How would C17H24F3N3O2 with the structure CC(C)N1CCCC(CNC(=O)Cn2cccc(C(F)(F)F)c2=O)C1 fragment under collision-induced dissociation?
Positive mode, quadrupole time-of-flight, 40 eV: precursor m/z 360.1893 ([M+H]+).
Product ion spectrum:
[(98.0976, 8),(115.1240, 9),(140.1442, 7),(148.0380, 17),(157.1707, 7),(176.0325, 71),(204.0272, 100),(258.1247, 32),(278.1311, 46),(318.1438, 12),(340.1843, 7),(360.1900, 27)]
CCS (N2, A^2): 172.7
